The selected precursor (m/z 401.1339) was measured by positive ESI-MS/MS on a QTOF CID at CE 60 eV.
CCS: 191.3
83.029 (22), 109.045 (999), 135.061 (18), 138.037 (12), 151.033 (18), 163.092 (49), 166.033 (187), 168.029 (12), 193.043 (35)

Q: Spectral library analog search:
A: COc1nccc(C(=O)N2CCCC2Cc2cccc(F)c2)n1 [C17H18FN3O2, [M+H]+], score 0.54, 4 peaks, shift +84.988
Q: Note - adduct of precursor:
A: [M+H]+
Q: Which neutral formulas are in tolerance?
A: C18H28ClF3S2 (-1.7 ppm), C21H21FN2O3S (+2.3 ppm), C20H24Cl2F2N2 (-4.6 ppm); 169 CHNOPSFCl formulas within 10 ppm
Q: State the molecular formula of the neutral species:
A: C21H21FN2O3S
Q: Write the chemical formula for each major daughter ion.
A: 193.043 C9H9N2OS+, 163.092 C11H12F+, 109.045 C7H6F+
Q: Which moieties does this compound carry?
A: ester, benzene ring, thiophene, pyrimidine, aryl fluoride
Q: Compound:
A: {5,6-dimethyl-4-oxo-3H,4H-thieno[2,3-d]pyrimidin-2-yl}methyl 1-(2-fluorophenyl)cyclopentane-1-carboxylate
Q: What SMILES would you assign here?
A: Cc1sc2nc(COC(=O)C3(c4ccccc4F)CCCC3)[nH]c(=O)c2c1C
